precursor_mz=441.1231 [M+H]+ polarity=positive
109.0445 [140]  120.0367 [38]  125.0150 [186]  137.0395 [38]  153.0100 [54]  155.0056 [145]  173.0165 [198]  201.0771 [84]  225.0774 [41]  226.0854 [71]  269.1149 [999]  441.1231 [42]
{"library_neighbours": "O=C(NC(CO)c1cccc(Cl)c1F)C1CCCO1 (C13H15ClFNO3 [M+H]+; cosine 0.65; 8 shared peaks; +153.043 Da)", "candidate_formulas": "C21H18ClFN6O2 (-1.3 ppm), C14H23ClF5N4O2P (-2.1 ppm), C17H19F2N6O4P (-3.5 ppm); 148 CHNOPSFCl formulas within 5 ppm", "formula": "C21H18ClFN6O2", "fragments": "269.1149 C13H13N6O+; 173.0165 C8H7ClFO+; 155.0056 C8H5ClF+; 125.0150 C7H6Cl+; 109.0445 C7H6F+", "class": "Diazines / Pyrimidines and pyrimidine derivatives", "smiles": "Cn1nccc1Nc1nccc(-c2ccn(C(CO)c3ccc(Cl)c(F)c3)c(=O)c2)n1", "name": "Ravoxertinib", "instrument": "Orbitrap ID-X", "collision_energy": "merged NCE 20/30/60"}
